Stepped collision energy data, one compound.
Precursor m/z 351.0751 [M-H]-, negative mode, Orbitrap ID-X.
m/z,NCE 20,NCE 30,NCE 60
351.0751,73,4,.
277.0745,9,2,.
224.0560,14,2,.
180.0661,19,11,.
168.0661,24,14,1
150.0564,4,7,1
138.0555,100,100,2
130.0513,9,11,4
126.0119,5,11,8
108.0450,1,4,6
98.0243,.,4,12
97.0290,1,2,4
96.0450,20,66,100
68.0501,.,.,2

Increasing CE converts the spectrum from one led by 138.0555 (C7H8NO2-) to one led by 96.0450 (C5H6NO-).
{"fragments": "224.0560 C10H10NO5-, 180.0661 C9H10NO3-, 168.0661 C8H10NO3-, 138.0555 C7H8NO2-, 130.0513 C5H8NO3-, 126.0119 C6H5ClN-, 98.0243 C4H4NO2-, 96.0450 C5H6NO-", "formula": "C16H17ClN2O5", "smiles": "O=C(NC1(C(=O)O)CCOC1)C1CC(=O)N(c2ccccc2Cl)C1"}
